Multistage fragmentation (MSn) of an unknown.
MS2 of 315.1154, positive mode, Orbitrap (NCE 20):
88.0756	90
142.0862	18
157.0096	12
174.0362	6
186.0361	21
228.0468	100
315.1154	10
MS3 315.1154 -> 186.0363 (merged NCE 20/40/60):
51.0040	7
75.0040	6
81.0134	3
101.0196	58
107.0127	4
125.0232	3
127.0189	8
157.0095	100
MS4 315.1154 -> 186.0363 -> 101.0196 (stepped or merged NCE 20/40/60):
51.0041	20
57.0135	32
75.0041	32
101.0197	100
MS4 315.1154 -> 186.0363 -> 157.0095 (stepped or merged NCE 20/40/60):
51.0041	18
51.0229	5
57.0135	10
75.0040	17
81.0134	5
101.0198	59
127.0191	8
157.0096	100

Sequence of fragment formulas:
C14H17F2N2O4+ -(C6H11NO2)-> C8H6F2NO2+ -(C3H3NO2)-> C5H3F2+
C14H17F2N2O4+ -(C6H11NO2)-> C8H6F2NO2+ -(CH3N)-> C7H3F2O2+
1. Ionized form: [M+H]+
2. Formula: C14H16F2N2O4
3. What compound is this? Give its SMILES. O=C(NCCC(=O)N1CCOCC1)c1c(F)ccc(O)c1F
